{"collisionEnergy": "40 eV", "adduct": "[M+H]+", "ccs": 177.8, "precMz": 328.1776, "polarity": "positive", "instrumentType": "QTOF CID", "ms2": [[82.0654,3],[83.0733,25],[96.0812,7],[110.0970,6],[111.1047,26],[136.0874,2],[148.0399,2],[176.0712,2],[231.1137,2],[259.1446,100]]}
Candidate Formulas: C9H23ClFN9O (+1.6 ppm), C17H21N5O2 (+2.4 ppm), C15H26N3O3P (-2.6 ppm), C12H22ClN9 (+5.1 ppm); 31 CHNOPSFCl formulas within 10 ppm
Formula: C17H21N5O2
Smiles: COc1cc(C#N)ccc1OCCN1CCCCC1c1nc[nH]n1
